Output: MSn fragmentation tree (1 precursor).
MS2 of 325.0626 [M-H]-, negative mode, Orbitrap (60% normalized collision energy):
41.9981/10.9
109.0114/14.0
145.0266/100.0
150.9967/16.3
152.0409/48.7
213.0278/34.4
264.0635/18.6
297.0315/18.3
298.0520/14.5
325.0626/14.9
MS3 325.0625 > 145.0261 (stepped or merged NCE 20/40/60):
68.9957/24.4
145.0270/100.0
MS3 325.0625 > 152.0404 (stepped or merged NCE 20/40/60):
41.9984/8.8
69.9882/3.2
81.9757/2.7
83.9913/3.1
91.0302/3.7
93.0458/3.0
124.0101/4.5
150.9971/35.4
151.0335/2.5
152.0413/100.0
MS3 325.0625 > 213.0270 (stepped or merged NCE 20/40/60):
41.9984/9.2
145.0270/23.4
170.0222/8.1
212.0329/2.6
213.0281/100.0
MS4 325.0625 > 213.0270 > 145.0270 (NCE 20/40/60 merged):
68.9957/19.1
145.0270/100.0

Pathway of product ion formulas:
C15H12F3N2OS- -(C8H4F3O)-> C7H8N2S-
Formula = C15H13F3N2OS
Smiles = O=C(Nc1nc2c(s1)CCCC2)c1cccc(C(F)(F)F)c1
